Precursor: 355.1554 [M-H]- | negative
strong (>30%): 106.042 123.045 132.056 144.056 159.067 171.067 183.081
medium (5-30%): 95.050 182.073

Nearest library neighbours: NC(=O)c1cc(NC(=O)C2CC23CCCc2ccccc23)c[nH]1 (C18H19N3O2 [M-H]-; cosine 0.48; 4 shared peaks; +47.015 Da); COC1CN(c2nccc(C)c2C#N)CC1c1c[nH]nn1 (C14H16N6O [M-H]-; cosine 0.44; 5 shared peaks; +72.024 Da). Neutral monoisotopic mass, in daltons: 356.1637. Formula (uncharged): C22H20N4O. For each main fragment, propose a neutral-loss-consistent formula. 171.067 C9H7N4-; 159.067 C8H7N4-; 144.056 C8H6N3-. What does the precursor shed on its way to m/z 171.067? C13H12O. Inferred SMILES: C(CNc1ncnc2ccc(N)cc12)c1ccc(Oc2ccccc2)cc1. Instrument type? Orbitrap ID-X. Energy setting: NCE 60%.
